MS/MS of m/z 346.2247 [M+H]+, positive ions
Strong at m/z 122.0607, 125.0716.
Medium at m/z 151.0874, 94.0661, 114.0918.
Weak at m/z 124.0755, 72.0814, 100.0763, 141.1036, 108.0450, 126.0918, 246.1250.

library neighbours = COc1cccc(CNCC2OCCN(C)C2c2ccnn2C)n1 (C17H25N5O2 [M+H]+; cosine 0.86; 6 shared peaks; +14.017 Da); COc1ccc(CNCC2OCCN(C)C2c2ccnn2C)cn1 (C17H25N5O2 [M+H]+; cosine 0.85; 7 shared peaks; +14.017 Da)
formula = C18H27N5O2
smiles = CCN1CCOC(CNCc2ccc(OC)nc2)C1c1ccnn1C
name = {[(2S,3S)-4-ethyl-3-(1-methyl-1H-pyrazol-5-yl)morpholin-2-yl]methyl}[(6-methoxypyridin-3-yl)methyl]amine
instrument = Bruker timsTOF Pro 2
collision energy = 40 eV
ccs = 180.8
